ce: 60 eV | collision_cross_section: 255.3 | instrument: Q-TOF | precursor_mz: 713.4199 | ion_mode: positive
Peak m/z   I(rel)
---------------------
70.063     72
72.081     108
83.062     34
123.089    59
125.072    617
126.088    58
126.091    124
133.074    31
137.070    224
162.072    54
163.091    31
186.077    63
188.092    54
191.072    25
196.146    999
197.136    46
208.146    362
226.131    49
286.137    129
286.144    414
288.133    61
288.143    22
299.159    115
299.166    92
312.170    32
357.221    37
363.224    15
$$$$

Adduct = [2M+H]+
Formula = C17H24N8O
Fragments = 299.159 C15H19N6O+; 286.144 C13H16N7O+; 208.146 C11H18N3O+; 196.146 C10H18N3O+; 137.070 C7H9N2O+; 126.091 C7H12NO+; 125.072 C6H9N2O+; 72.081 C4H10N+
Smiles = CCN1CCOC(CNc2ncnc3c2cnn3C)C1c1cncn1C
